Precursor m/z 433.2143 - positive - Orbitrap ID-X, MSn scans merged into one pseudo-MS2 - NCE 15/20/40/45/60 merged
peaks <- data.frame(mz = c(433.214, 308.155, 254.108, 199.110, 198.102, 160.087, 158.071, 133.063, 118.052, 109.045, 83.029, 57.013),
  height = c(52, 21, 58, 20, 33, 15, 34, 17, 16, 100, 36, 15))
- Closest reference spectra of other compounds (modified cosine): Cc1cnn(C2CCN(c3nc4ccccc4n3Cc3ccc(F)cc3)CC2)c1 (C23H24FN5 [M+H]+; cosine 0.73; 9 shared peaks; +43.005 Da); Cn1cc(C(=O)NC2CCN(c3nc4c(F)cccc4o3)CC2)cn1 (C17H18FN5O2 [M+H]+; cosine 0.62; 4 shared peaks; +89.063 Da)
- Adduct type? [M+H]+
- Based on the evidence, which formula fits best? C24H25FN6O
- Fragment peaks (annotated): 254.108 C15H13FN3+; 158.071 C9H8N3+; 109.045 C7H6F+
- Diagnostic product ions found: 109.045 = fluorobenzyl
- Classification: Organoheterocyclic compounds > Benzimidazoles
- Structure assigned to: Mizolastine
- SMILES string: CN(c1nccc(=O)[nH]1)C1CCN(c2nc3ccccc3n2Cc2ccc(F)cc2)CC1
